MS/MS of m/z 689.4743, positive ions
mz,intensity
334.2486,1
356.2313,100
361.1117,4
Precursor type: [2M+Na]+. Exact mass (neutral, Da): 333.2416. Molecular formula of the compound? C19H31N3O2. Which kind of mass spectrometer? Bruker timsTOF Pro 2. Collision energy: 40 eV. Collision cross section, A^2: 270.5.
